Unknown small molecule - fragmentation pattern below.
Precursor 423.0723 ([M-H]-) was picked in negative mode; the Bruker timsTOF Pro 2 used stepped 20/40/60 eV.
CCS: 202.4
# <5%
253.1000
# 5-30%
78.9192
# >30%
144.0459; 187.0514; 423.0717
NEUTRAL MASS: 424.0786
PRECURSOR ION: C22H20BrN2O2-
FRAGMENTS: 253.1000 C15H13N2O2-; 187.0514 C10H7N2O2-; 144.0459 C9H6NO-; 78.9192 Br-
DIAGNOSTIC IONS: 78.9192 = bromide
FORMULA: C22H21BrN2O2
RDBE: 13
SMILES: O=C(NC(Cc1cccc(Br)c1)CC1CC1)c1cc2ccccc2c(=O)[nH]1
